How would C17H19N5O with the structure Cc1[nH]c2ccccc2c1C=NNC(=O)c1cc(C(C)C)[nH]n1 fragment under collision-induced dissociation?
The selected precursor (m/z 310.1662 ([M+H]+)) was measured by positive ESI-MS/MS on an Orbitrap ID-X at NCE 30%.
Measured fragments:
130.065 <0.03> 132.081 <0.02> 137.071 <0.05> 154.097 <0.07> 155.081 <0.40> 157.076 <1.00> 174.103 <0.13> 179.093 <0.04> 310.167 <0.13>
